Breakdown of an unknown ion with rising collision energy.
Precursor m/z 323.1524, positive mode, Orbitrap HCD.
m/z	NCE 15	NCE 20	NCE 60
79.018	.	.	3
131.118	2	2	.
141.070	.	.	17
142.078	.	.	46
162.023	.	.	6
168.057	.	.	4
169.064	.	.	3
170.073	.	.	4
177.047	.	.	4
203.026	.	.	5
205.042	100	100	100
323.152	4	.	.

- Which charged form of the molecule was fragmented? [M+H]+
- So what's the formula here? C17H23ClN2O2
- Common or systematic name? 1-{[2-({[5-(3-chloro-2-methylphenyl)furan-2-yl]methyl}amino)ethyl]amino}propan-2-ol
- What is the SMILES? Cc1c(Cl)cccc1-c1ccc(CNCCNCC(C)O)o1
